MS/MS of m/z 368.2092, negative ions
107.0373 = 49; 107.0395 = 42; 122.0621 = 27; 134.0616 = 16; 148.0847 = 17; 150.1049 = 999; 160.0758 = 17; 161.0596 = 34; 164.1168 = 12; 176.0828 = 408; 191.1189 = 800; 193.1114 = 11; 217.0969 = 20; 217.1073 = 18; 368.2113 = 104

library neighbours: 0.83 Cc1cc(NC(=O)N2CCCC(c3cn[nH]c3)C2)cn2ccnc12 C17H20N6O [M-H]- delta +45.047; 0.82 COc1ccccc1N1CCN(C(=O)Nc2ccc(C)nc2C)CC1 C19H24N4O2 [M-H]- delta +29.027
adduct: [M-H]-
formula: C20H27N5O2
fragments: 191.1189 C11H15N2O-; 176.0828 C9H10N3O-; 150.1049 C8H12N3-
smiles: COc1ccccc1N1CCN(C(=O)Nc2cnc(C(C)(C)C)nc2)CC1
name: N-(2-tert-butylpyrimidin-5-yl)-4-(2-methoxyphenyl)piperazine-1-carboxamide
instrument: Bruker timsTOF Pro 2
collision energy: 40 eV
ccs: 206.1
